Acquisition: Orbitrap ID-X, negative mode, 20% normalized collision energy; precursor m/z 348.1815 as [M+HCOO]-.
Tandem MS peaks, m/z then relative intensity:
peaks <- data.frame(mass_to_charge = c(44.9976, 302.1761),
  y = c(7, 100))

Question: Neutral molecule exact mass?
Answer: 303.1834
Question: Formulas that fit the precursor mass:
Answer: C16H27F2NS (+0.2 ppm), C18H25NO3 (-0.5 ppm), C13H25F4NO2 (+3.8 ppm), C15H26FNO4 (-4.3 ppm); 9 CHNOPSFCl formulas within 5 ppm
Question: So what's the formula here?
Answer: C18H25NO3
Question: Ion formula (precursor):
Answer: C19H26NO5-
Question: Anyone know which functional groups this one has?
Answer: ester; amide; benzene ring
Question: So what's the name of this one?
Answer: ethyl 4-[(3-cyclohexylpropanoyl)amino]benzoate
Question: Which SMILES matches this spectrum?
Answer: CCOC(=O)c1ccc(NC(=O)CCC2CCCCC2)cc1
